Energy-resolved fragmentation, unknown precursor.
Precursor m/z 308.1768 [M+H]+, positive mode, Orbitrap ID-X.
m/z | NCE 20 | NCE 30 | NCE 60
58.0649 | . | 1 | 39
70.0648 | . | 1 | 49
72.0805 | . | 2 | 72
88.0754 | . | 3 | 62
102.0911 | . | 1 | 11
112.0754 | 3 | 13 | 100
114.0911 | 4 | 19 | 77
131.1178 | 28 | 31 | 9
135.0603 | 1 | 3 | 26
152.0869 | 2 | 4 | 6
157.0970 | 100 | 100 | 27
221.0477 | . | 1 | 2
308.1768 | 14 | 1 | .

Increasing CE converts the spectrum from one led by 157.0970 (C7H13N2O2+) to one led by 112.0754 (C6H10NO+).
Peak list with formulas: 157.0970 C7H13N2O2+; 135.0603 C9H8F+; 131.1178 C6H15N2O+; 114.0911 C6H12NO+; 112.0754 C6H10NO+; 102.0911 C5H12NO+; 88.0754 C4H10NO+; 72.0805 C4H10N+. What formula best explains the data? C16H22FN3O2. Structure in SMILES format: CN1CCOC(CNC(=O)NC2CC2c2cccc(F)c2)C1.
